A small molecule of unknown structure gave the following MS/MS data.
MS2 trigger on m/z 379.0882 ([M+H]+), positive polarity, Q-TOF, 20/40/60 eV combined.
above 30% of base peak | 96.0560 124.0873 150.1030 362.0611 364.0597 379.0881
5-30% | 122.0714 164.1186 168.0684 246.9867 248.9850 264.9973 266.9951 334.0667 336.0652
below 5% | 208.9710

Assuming [M+H]+, what neutral mass results? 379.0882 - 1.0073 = 378.0809 Da.
Elemental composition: C15H19BrN6O, +1.5 ppm, RDBE 9.
Annotated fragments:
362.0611 C15H17BrN5O+, loss of ammonia (H3N)
264.9973 C11H10BrN2O+, loss of C4H10N4
246.9867 C11H8BrN2+, loss of C4H12N4O
150.1030 C8H12N3+, loss of C7H8BrN3O
124.0873 C6H10N3+, loss of C9H10BrN3O
122.0714 C6H8N3+, loss of C9H12BrN3O
96.0560 C4H6N3+, loss of C11H14BrN3O
We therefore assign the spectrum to CCn1cnnc1C1CCCN(c2cc(Br)cnc2C(N)=O)C1, a compound of formula C15H19BrN6O.
The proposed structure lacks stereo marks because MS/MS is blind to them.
